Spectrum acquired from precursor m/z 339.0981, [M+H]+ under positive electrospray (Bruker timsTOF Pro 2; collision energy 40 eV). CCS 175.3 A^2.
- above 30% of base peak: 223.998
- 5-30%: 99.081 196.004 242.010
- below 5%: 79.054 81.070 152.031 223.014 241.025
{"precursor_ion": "C16H17F2N2O2S+", "fragments": "223.998 C10H4F2NOS+; 196.004 C9H4F2NS+; 99.081 C6H11O+", "formula": "C16H16F2N2O2S", "rdbe": "9", "groups": "amide, benzene ring, thiazole, aryl fluoride", "smiles": "CC1(CNC(=O)c2csc(-c3c(F)cccc3F)n2)CCCO1"}
